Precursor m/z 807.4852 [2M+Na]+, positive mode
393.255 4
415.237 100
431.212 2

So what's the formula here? C22H33FN2O3
MS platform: Bruker timsTOF Pro 2
Collision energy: 40 eV
CCS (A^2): 275.9
